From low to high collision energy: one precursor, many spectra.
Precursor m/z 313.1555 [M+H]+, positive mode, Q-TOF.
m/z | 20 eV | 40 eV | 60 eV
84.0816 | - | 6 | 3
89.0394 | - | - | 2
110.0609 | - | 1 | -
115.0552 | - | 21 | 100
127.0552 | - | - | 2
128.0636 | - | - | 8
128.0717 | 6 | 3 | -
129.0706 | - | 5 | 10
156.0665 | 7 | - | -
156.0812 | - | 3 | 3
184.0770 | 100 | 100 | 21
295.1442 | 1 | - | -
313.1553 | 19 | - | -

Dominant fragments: 184.0770 C12H10NO+
What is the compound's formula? C18H20N2O3
Top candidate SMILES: Cn1c(C(=O)N2CCC(C)(C(=O)O)C2)ccc1-c1ccccc1
